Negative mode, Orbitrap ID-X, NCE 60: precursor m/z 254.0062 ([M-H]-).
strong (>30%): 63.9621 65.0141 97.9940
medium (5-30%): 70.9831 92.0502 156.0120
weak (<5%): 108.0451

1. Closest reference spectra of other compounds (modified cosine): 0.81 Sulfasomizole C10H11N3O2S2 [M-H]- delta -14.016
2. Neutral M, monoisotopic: 255.0136
3. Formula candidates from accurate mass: C6H5ClF3N5O (0.0 ppm), C9H9N3O2S2 (-0.6 ppm), C5H5F3N5O2P (+0.7 ppm), C9H6F5NS (-2.5 ppm), C9H4ClF2N5 (+4.5 ppm); 14 CHNOPSFCl formulas within 5 ppm
4. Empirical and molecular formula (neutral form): C9H9N3O2S2
5. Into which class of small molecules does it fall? Benzenesulfonamides
6. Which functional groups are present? aniline nitrogen, sulfonamide, benzene ring, thiazole
7. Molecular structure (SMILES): s1ccnc1NS(=O)(=O)c1ccc(N)cc1
8. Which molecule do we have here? sulfathiazole
